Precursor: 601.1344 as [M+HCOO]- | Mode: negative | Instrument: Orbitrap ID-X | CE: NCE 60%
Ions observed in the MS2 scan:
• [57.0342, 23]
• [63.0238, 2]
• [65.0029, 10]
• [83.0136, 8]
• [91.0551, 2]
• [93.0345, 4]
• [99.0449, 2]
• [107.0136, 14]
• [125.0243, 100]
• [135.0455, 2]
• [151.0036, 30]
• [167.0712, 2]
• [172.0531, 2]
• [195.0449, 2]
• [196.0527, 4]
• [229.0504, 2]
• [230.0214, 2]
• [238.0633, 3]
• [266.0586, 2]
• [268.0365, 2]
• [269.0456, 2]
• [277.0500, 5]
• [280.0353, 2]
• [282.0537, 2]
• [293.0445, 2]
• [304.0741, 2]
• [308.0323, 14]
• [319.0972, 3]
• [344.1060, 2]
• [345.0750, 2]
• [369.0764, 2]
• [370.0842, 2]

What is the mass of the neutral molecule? 556.1369
Precursor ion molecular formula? C32H25O12-
Give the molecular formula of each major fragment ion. 308.0323 C17H8O6-, 277.0500 C17H9O4-, 151.0036 C7H3O4-, 125.0243 C6H5O3-, 107.0136 C6H3O2-, 83.0136 C4H3O2-, 65.0029 C4HO-, 57.0342 C3H5O-
Formula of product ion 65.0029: C4HO-
If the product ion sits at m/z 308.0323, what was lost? C15H17O6
Elemental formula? C31H24O10
DBE: 20
What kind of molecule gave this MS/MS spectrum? Phenylpropanoids and polyketides > Flavonoids > Biflavonoids and polyflavonoids
Origin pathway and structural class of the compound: Shikimates and Phenylpropanoids; Flavonoids; Flavanones
Predicted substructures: ketone, phenol, methoxy, benzene ring
Structural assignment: COc1ccc(C2Oc3cc(O)cc(O)c3C(=O)C2C2C(=O)c3c(O)cc(O)cc3OC2c2ccc(O)cc2)cc1
Proper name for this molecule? Sikokianin C
